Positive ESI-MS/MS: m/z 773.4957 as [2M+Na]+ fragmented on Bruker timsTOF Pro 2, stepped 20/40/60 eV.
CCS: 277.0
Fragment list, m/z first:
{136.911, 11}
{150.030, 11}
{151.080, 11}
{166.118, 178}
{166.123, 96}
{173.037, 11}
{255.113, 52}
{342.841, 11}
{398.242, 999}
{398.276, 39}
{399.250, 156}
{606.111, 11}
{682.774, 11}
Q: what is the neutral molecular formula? C21H33N3O3
Annotated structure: COc1ccccc1N1CCC(NC(=O)N(C)CC2CCCCC2O)CC1
What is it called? 1-[(2-hydroxycyclohexyl)methyl]-3-[1-(2-methoxyphenyl)piperidin-4-yl]-1-methylurea
